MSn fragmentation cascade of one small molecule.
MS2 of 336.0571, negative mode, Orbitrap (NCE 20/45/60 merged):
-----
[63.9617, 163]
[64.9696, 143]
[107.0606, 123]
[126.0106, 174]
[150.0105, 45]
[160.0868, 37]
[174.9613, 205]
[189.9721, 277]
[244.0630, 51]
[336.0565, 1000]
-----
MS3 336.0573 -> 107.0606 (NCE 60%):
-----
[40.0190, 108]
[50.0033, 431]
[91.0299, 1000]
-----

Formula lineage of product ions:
C15H15ClN3O2S- -(C9H8ClNO2S)-> C6H7N2-
Q: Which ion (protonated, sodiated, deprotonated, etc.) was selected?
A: [M-H]-
Q: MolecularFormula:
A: C15H16ClN3O2S
Q: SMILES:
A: c1ccc(N2CCC(NS(=O)(=O)c3cccc(Cl)c3)C2)nc1
